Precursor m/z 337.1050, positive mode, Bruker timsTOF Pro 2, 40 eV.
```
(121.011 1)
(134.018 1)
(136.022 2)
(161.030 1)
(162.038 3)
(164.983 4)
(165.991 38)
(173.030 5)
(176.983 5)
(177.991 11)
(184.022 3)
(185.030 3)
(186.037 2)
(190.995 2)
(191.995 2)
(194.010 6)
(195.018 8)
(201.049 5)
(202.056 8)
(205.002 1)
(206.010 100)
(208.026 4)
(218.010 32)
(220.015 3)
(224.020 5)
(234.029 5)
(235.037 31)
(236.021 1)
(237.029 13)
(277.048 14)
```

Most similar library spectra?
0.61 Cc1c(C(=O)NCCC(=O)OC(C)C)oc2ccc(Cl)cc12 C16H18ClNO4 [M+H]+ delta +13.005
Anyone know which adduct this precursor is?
[M+H]+
Give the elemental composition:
C16H20N2O2S2
Precursor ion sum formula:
C16H21N2O2S2+
Main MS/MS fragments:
235.037 C11H11N2S2+; 218.010 C11H8NS2+; 206.010 C10H8NS2+
Which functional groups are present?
amide; thiophene; thiazole
Resolved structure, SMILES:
CC(=O)N1CCc2sc(-c3csc(COC(C)C)n3)cc2C1
